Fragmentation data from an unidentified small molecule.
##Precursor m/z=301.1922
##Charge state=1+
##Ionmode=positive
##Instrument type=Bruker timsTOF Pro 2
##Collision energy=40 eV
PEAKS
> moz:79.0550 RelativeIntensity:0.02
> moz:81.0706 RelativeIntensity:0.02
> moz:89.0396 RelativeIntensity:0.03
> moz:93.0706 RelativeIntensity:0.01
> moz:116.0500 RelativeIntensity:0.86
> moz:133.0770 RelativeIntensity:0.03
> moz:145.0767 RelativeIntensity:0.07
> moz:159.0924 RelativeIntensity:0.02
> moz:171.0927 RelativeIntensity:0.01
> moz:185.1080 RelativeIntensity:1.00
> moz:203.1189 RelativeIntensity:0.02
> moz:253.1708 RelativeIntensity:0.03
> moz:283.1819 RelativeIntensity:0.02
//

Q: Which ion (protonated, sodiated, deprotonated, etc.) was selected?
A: [M+H]+
Q: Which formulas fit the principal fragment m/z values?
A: 185.1080 C12H13N2+, 145.0767 C9H9N2+, 116.0500 C8H6N+
Q: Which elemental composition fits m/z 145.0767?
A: C9H9N2+
Q: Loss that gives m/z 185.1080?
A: C6H12O2
Q: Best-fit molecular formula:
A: C18H24N2O2
Q: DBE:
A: 8
Q: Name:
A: 2-{[2-(4-hydroxy-4-methyloxan-3-yl)pyrrolidin-1-yl]methyl}benzonitrile
Q: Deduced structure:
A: CC1(O)CCOCC1C1CCCN1Cc1ccccc1C#N
